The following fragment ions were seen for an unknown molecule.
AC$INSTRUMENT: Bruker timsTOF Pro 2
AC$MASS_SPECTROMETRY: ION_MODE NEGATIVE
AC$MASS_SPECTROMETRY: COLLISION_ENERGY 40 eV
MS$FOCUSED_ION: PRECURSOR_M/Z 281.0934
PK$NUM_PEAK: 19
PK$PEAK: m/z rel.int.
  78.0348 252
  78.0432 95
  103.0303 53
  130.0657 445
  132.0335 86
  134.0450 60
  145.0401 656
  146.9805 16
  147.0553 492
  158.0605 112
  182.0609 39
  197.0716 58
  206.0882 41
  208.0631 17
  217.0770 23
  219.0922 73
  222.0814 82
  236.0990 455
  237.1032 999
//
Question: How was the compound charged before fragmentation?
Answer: [M-H]-
Question: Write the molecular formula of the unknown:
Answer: C16H14N2O3
Question: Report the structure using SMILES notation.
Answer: O=C(O)c1ccc2c(c1)CN(C(=O)c1cccnc1)CC2
